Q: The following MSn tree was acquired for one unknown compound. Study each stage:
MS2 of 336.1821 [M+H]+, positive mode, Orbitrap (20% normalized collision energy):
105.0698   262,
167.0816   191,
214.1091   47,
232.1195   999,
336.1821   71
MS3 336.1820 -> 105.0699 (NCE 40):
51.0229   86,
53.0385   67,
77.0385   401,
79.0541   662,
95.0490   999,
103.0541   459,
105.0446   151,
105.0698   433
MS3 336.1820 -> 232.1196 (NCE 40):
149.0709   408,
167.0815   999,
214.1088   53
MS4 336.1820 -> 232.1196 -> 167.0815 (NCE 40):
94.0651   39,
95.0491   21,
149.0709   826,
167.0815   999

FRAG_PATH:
C19H22N5O+ -(C11H13N5O)-> C8H9+
C19H22N5O+ -(C8H8)-> C11H14N5O+
{"formula": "C19H21N5O", "smiles": "CC(c1ccccc1)n1ccc(NC(=O)c2n[nH]c3c2CCCC3)n1"}
